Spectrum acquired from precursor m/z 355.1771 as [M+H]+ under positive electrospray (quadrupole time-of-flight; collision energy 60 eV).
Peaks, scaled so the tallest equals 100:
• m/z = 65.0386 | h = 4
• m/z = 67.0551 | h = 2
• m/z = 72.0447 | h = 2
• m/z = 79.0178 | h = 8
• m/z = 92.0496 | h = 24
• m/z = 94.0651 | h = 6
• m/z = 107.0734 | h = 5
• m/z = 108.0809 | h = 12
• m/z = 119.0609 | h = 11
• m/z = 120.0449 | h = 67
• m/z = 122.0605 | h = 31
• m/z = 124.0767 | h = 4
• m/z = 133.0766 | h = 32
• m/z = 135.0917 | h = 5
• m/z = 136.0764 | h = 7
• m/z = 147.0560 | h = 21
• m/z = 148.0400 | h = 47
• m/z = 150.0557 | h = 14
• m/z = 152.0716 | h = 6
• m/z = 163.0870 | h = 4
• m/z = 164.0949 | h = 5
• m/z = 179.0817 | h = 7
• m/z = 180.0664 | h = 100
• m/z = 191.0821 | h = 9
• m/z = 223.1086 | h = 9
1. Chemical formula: C19H22N4O3
2. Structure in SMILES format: COC(=O)c1c(C)[nH]c(C(=O)NCCn2c(C)nc3ccccc32)c1C
3. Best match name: methyl 2,4-dimethyl-5-{[2-(2-methyl-1H-1,3-benzodiazol-1-yl)ethyl]carbamoyl}-1H-pyrrole-3-carboxylate
